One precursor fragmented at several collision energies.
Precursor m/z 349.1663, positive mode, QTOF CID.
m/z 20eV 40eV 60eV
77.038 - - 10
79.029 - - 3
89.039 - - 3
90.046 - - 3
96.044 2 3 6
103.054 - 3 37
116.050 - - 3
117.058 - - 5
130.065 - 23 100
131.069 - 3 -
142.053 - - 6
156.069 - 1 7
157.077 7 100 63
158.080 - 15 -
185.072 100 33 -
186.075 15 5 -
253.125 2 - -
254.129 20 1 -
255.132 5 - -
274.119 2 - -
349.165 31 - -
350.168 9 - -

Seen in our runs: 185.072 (C11H9N2O+) tops the low-energy scan, 130.065 (C9H8N+) tops the high-energy scan.
- Which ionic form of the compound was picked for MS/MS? [M+H]+
- Annotate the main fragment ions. 254.129 C15H16N3O+, 185.072 C11H9N2O+, 157.077 C10H9N2+, 130.065 C9H8N+, 103.054 C8H7+
- Formula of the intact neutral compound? C20H20N4O2
- Candidate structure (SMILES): c1cncc(OC2CCN(Cc3ccc(Oc4cnccn4)cc3)C2)c1
